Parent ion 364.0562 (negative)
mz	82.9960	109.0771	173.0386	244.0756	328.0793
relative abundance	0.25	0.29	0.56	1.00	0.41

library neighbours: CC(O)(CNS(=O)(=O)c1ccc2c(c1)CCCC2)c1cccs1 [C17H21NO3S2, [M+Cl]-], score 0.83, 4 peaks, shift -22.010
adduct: [M+Cl]-
neutral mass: 329.0868
formula: C13H19N3O3S2
smiles: Cc1nn(C)c(C)c1S(=O)(=O)NCC(C)(O)c1cccs1
instrument: Orbitrap ID-X, MSn scans merged into one pseudo-MS2
collision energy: NCE 15/20/40/60 merged
